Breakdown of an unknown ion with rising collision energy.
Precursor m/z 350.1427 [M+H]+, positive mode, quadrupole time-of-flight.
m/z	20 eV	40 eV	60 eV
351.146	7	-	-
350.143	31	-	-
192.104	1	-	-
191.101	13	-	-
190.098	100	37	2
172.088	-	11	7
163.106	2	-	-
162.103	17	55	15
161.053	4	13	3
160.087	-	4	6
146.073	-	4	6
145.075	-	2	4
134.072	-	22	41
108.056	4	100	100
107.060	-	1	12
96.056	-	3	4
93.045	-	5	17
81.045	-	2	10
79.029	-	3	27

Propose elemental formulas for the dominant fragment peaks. 161.053 C6H7F2N2O+; 134.072 C7H8N3+; 108.056 C5H6N3+; 107.060 C6H7N2+; 93.045 C5H5N2+; 81.045 C4H5N2+; 79.029 C4H3N2+
Predicted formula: C16H17F2N5O2
Translate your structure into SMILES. O=C(Nc1ncccc1OC(F)F)C1CCN(c2cnccn2)CC1
